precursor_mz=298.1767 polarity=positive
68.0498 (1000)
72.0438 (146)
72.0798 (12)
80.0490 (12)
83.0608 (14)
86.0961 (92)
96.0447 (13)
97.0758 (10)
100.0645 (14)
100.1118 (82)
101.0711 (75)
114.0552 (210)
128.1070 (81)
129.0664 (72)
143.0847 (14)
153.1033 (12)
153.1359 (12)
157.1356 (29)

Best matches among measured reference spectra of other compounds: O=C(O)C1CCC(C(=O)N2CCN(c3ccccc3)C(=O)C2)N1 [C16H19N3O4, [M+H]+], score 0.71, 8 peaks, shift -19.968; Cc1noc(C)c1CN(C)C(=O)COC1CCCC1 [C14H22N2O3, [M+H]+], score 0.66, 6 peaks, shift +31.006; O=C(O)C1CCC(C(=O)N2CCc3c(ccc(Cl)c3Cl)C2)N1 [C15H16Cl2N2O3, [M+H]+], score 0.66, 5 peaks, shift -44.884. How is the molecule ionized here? [M+H]+. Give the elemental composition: C14H23N3O4. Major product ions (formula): 114.0552 C5H8NO2+; 72.0438 C3H6NO+; 68.0498 C4H6N+. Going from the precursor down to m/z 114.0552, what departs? C9H16N2O2. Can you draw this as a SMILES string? CC(C)CN1CCN(C(=O)C2CCC(C(=O)O)N2)CC1=O. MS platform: Bruker timsTOF Pro 2. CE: 60 eV. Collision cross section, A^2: 173.6.
